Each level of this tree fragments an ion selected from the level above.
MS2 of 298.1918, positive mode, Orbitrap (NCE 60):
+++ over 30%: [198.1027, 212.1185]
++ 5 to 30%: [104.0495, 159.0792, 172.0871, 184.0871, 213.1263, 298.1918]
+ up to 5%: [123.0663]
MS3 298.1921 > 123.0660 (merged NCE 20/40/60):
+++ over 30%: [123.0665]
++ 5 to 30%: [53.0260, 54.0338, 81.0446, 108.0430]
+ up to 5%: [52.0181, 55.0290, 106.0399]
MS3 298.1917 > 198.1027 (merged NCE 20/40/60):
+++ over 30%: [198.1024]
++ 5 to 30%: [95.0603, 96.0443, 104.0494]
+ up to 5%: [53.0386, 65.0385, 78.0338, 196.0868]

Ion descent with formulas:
C18H24N3O+ -(C6H12O)-> C12H12N3+
1. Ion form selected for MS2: [M+H]+
2. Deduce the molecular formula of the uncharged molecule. C18H23N3O
3. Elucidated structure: c1ccc(-c2nnc3n2CCCCC3C2CCOCC2)cc1
